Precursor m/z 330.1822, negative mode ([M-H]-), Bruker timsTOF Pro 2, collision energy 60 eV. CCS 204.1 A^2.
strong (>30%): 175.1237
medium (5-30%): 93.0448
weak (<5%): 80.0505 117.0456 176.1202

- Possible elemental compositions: C18H25N3O3 (-0.3 ppm), C15H29ClF3NO (+1.5 ppm), C14H29F3NO2P (+2.0 ppm), C13H26ClN7O (+2.2 ppm), C16H24F3N3O (+7.0 ppm); 23 CHNOPSFCl formulas within 10 ppm
- Elemental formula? C18H25N3O3
- Top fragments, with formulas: 175.1237 C11H15N2-; 117.0456 C7H5N2-; 93.0448 C5H5N2-
- Compound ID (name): 3-methyl-1-[2-(2-methylpiperidin-1-yl)pyridine-4-carbonyl]pyrrolidine-3-carboxylic acid
- Propose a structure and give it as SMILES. CC1CCCCN1c1cc(C(=O)N2CCC(C)(C(=O)O)C2)ccn1
